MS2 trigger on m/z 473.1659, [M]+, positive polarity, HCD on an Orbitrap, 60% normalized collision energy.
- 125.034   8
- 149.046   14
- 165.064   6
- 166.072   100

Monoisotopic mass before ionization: 473.1659
Which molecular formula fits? C20H23N7O7
What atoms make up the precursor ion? C20H23N7O7+
Identify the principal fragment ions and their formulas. 166.072 C6H8N5O+; 165.064 C6H7N5O+; 149.046 C6H5N4O+
Loss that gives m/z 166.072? C14H15N2O6
Compound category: Organoheterocyclic compounds > Pteridines and derivatives > Pterins and derivatives
Molecular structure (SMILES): Nc1nc(=O)c2c([nH]1)NCC(CNc1ccc(C(=O)NC(CCC(=O)O)C(=O)O)cc1)N2C=O
Give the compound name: Calcium levofolinate
Source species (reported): Homo sapiens
